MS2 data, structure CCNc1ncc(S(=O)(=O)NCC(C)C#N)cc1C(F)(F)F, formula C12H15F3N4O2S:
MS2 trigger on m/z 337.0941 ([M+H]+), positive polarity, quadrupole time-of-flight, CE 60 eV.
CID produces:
114.016 : 26, 121.020 : 13, 121.077 : 16, 123.036 : 12, 128.031 : 9, 129.027 : 16, 134.022 : 35, 135.030 : 10, 137.052 : 15, 141.027 : 100, 146.022 : 14, 149.033 : 30, 150.051 : 11, 161.033 : 20, 162.043 : 48, 169.058 : 12, 189.064 : 16, 190.072 : 39, 205.059 : 10
CCS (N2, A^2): 168.9
